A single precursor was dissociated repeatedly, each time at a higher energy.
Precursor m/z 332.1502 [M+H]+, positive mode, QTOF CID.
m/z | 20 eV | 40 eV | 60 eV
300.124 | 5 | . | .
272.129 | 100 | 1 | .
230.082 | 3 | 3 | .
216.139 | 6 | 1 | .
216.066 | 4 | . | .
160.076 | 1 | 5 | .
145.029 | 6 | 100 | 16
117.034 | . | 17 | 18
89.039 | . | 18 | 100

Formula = C18H21NO5
Smiles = COC(=O)C(CC(C)C)N(C)C(=O)c1cc2ccccc2c(=O)o1
